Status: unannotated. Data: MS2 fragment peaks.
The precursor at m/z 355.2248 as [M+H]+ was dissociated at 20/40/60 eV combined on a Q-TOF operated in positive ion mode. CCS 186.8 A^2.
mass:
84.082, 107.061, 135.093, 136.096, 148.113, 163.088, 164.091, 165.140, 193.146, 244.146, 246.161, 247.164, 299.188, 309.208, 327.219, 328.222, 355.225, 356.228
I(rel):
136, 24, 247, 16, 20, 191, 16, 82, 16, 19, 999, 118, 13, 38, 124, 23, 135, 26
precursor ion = C19H27N6O+
fragments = 246.161 C14H20N3O+; 163.088 C9H11N2O+; 135.093 C8H11N2+; 84.082 C5H10N+
formula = C19H26N6O
rdbe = 10
smiles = C1CC(Cn2cc(C3CC3)nn2)N(C(=O)Cc2n[nH]c3c2CCCC3)C1
